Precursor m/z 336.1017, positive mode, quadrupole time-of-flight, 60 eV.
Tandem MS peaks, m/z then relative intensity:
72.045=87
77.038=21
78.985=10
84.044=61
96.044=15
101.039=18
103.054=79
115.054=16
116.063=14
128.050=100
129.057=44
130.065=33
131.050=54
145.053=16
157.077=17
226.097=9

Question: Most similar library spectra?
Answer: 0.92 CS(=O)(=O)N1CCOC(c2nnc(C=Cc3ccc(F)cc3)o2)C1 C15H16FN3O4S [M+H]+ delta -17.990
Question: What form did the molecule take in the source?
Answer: [M+H]+
Question: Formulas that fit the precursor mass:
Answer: C14H15FN5O2P (-0.9 ppm), C15H17N3O4S (+1.3 ppm), C12H19Cl2N5O2 (+8.5 ppm); 75 CHNOPSFCl formulas within 10 ppm
Question: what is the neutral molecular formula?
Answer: C15H17N3O4S
Question: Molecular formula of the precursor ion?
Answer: C15H18N3O4S+
Question: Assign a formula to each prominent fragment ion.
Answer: 103.054 C8H7+; 101.039 C8H5+; 84.044 C4H6NO+; 77.038 C6H5+; 72.045 C3H6NO+
Question: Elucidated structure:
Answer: CS(=O)(=O)N1CCOC(c2nnc(C=Cc3ccccc3)o2)C1
Question: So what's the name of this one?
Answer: 4-methanesulfonyl-2-[5-(2-phenylethenyl)-1,3,4-oxadiazol-2-yl]morpholine
